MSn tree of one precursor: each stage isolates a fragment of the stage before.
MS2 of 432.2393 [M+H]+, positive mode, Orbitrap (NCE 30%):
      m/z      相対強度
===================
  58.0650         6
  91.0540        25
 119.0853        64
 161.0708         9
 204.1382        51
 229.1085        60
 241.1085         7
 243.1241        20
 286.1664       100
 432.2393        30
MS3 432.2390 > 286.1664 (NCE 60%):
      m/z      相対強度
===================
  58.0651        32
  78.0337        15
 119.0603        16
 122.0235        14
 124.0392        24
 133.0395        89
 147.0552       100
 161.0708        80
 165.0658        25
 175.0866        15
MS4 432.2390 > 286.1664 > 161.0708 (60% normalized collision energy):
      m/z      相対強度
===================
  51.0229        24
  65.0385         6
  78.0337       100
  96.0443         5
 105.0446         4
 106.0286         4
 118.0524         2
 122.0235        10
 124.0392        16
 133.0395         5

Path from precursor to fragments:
C25H30N5O2+ -(C10H10O)-> C15H20N5O+
{"formula": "C25H29N5O2", "smiles": "CCC(C(=O)N1CCCN(c2ncccc2-c2nc(C3CC3)no2)CC1)c1ccccc1", "name": "1-{4-[3-(3-CYCLOPROPYL-1,2,4-OXADIAZOL-5-YL)PYRIDIN-2-YL]-1,4-DIAZEPAN-1-YL}-2-PHENYLBUTAN-1-ONE"}
